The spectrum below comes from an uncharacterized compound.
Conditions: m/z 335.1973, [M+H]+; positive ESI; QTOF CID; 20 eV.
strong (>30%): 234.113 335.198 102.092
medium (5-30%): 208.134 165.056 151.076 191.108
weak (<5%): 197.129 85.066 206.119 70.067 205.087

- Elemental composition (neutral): C18H26N2O4
- Which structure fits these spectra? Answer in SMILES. c1(C2CCCN2C(=O)NCC2CCCO2)cc(OC)ccc1OC
